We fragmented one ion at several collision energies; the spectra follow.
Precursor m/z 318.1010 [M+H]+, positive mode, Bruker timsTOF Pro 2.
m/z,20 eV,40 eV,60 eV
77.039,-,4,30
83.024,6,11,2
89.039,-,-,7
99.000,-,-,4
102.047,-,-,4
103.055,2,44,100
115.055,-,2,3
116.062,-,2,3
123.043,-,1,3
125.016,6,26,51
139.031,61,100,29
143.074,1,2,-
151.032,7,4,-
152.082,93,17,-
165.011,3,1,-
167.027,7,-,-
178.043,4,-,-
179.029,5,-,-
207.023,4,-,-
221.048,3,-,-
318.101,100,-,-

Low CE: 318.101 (C16H17ClN3O2+) most intense. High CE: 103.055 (C8H7+) most intense.
{"formula": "C16H16ClN3O2", "smiles": "CCCc1nc(-c2noc(CCc3cccc(Cl)c3)n2)co1"}
